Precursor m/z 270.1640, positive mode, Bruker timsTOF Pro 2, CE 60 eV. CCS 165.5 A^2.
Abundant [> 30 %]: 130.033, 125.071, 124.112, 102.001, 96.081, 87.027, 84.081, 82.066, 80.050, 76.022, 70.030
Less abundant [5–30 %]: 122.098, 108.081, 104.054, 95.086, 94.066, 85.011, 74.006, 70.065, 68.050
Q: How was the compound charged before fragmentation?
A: [M+H]+
Q: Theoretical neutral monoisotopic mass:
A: 269.1562
Q: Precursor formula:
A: C13H24N3OS+
Q: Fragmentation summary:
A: 125.071 C6H9N2O+, 82.066 C5H8N+, 70.030 C3H4NO+
Q: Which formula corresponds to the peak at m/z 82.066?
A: C5H8N+
Q: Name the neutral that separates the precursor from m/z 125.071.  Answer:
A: C7H15NS
Q: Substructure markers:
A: 84.081 = tetrahydropyridinium (piperidine type)
Q: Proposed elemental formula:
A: C13H23N3OS
Q: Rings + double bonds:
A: 4
Q: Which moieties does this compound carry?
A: tertiary amine, urea, thioether, piperidine
Q: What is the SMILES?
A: C=CCN1CCC(NC(=O)N2CCSCC2)CC1
Q: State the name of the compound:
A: N-[1-(prop-2-en-1-yl)piperidin-4-yl]thiomorpholine-4-carboxamide
